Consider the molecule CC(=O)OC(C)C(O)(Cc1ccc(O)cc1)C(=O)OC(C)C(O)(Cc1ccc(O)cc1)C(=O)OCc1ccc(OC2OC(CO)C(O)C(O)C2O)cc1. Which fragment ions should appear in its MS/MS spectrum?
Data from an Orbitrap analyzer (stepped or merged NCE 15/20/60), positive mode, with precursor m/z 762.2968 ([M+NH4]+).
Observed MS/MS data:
mass/charge Intensity
77.038 0.03
79.054 0.03
95.049 0.06
107.049 1.00
145.065 0.05
163.075 0.02
213.091 0.03
459.165 0.14
565.207 0.09
